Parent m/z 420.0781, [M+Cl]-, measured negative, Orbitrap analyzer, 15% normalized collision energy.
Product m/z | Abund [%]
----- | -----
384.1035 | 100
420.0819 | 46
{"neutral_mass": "385.1096", "formula": "C19H19N3O4S", "smiles": "c1ccc(C(=O)NC2CC3CC2N(C(=O)Nc2ccc4c(c2)OCO4)C3)s1"}
